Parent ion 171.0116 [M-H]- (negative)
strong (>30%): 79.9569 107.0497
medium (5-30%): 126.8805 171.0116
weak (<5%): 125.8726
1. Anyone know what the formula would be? C7H8O3S
2. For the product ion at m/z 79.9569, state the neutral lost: C7H7
3. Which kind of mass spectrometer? Orbitrap ID-X
4. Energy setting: NCE 45
